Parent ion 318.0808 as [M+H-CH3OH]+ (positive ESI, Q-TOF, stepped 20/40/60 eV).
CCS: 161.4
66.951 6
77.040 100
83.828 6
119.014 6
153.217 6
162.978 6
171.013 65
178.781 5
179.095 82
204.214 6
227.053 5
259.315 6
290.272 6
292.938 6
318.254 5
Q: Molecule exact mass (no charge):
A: 349.0984
Q: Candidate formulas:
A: C17H19NO5S (+3.9 ppm), C19H16N3O2P (+4.9 ppm), C18H12FN5O2 (+6.4 ppm), C14H17F2NO7 (+7.0 ppm), C12H19F4NO4S (+7.6 ppm); 83 CHNOPSFCl formulas within 10 ppm
Q: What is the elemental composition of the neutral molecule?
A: C17H19NO5S
Q: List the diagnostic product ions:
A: 77.040 = phenyl
Q: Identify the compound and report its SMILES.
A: CCN(c1ccccc1C(=O)OC)S(=O)(=O)c1ccccc1OC
